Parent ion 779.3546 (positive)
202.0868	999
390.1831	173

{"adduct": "[2M+H]+", "neutral_mass": "389.1739", "formula": "C23H23N3O3", "groups": "amide, lactam, benzene ring, pyrrolidine", "smiles": "C1N(C(=O)c2ccc(CN3CCCC3=O)cc2)CCC12C(=O)Nc1ccccc12", "instrument": "Bruker timsTOF Pro 2", "collision_energy": "60 eV", "ccs": "280.6"}
